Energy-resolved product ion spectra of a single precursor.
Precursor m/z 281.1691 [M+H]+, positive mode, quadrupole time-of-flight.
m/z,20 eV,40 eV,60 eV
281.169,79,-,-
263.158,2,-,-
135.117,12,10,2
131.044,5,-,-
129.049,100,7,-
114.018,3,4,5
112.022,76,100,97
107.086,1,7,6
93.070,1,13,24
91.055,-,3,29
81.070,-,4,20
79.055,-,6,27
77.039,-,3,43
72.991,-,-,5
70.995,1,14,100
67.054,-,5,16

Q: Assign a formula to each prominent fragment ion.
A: 135.117 C10H15+; 129.049 C5H9N2S+; 112.022 C5H6NS+; 93.070 C7H9+; 91.055 C7H7+; 81.070 C6H9+; 79.055 C6H7+; 77.039 C6H5+
Q: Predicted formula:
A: C15H24N2OS
Q: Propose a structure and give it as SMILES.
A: Cc1nc(CNC(=O)CCCC2CCCCC2)cs1
